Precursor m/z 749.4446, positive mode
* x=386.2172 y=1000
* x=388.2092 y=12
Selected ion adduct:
[2M+Na]+
Assigned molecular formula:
C18H29N5O3
Annotate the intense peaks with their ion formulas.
386.2172 C18H29N5NaO3+
MS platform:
Bruker timsTOF Pro 2
Energy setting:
40 eV
Collision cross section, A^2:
274.8
